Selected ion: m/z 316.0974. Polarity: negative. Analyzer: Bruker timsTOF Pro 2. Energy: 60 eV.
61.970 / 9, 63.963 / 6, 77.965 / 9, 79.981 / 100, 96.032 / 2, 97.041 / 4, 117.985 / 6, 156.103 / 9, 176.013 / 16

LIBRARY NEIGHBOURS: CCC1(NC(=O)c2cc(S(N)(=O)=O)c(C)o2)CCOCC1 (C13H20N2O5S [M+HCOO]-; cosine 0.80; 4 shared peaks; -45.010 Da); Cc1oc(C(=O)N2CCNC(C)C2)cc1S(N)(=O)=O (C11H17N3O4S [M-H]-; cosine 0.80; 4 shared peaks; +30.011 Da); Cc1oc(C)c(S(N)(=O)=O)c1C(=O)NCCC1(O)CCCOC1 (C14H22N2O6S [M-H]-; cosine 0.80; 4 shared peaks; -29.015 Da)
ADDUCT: [M-H]-
CANDIDATE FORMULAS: C12H19N3O5S (+0.4 ppm), C16H11N7O (+6.8 ppm), C10H16FN7O2S (-7.4 ppm), C9H21Cl2N5O3 (+8.0 ppm), C11H20N5O2PS (-9.0 ppm); 56 CHNOPSFCl formulas within 10 ppm
FORMULA: C12H19N3O5S
FRAGMENTS: 176.013 C4H6N3O3S-; 156.103 C8H14NO2-; 117.985 C2H2N2O2S-; 97.041 C4H5N2O-; 79.981 H2NO2S-; 77.965 NO2S-; 63.963 O2S-; 61.970 NOS-
SMILES: o1nc(N)c(S(=O)(=O)NC2CCCCCC2C(=O)O)c1C
